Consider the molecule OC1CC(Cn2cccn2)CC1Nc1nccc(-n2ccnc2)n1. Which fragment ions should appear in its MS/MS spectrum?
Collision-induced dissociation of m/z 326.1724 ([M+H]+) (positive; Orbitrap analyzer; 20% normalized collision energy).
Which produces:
strong [over 30%]: 326.1723, 308.1620
medium [5 to 30%]: 258.1349, 240.1245, 162.0774, 147.0916, 79.0541, 69.0446
